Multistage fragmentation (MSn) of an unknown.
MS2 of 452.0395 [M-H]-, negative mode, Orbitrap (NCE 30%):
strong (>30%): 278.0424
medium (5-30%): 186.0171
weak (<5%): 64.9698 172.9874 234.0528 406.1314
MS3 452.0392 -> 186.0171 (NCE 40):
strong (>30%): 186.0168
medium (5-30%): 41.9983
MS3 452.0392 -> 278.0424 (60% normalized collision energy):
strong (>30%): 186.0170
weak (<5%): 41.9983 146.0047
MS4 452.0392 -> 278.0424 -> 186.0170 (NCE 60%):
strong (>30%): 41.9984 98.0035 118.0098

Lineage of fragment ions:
C18H12F6NO4S- -(C10H9F3O3S)-> C8H3F3NO-
Formula	C18H13F6NO4S
Class	Benzene and substituted derivatives / Diphenylethers
Smiles	N#Cc1c(Oc2cccc(OS(=O)(=O)CCCC(F)(F)F)c2)cccc1C(F)(F)F
Name	BAY 59-3074
